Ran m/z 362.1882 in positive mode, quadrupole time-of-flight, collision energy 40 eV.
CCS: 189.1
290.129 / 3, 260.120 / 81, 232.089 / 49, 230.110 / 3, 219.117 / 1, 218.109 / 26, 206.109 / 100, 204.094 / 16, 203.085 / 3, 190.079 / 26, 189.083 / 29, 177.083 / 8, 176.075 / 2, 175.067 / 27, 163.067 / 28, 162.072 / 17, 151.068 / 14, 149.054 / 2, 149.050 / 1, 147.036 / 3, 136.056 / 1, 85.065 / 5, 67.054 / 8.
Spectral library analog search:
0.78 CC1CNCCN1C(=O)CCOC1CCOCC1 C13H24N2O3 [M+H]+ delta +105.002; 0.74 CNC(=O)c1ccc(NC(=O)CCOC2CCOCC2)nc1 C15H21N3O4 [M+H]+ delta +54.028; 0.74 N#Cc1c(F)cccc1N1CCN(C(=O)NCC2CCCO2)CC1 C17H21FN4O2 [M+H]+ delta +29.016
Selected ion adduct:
[M+H]+
What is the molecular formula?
C19H24FN3O3
Major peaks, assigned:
260.120 C14H15FN3O+, 232.089 C12H11FN3O+, 206.109 C11H13FN3+
Anyone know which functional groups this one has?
amide; aniline nitrogen; nitrile; benzene ring; piperazine; aryl fluoride
What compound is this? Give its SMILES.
N#Cc1c(F)cccc1N1CCN(C(=O)CCOC2CCOCC2)CC1
